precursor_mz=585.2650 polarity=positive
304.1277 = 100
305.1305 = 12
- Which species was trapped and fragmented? [2M+Na]+
- MONOISOTOPIC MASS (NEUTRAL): 281.1376
- Based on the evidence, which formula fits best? C13H19N3O4
- MS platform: Bruker timsTOF Pro 2
- Energy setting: 20 eV
- CCS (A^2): 227.0
